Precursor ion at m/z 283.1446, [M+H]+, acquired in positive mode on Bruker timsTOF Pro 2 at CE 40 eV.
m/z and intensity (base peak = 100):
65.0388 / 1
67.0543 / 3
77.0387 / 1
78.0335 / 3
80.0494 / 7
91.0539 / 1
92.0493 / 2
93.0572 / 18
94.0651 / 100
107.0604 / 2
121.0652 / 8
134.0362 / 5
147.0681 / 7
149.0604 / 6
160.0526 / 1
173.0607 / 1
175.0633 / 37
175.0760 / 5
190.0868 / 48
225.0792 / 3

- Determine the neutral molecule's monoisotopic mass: 282.1368
- Parent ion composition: C17H19N2O2+
- Best-fit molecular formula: C17H18N2O2
- Functional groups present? methoxy, secondary amine, benzene ring, pyridine, furan
- Give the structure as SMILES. COc1cccc2cc(C(C)NCc3cccnc3)oc12
